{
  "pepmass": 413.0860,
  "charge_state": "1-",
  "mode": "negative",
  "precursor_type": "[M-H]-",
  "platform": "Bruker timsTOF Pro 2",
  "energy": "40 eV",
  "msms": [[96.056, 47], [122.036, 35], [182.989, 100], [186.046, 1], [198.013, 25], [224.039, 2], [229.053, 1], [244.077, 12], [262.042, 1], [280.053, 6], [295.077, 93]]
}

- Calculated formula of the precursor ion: C17H19ClFN4O3S-
- Which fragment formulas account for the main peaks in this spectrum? 295.077 C13H13ClFN4O-; 198.013 C9H6ClFNO-; 122.036 C5H4N3O-; 96.056 C4H6N3-
- Which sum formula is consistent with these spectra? C17H20ClFN4O3S
- Which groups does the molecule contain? amide; aniline nitrogen; benzene ring; pyrazole; aryl fluoride; aryl chloride
- In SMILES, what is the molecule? Cc1cc(NC(=O)CN(C)c2ccc(F)c(Cl)c2)n(C2CCS(=O)(=O)C2)n1
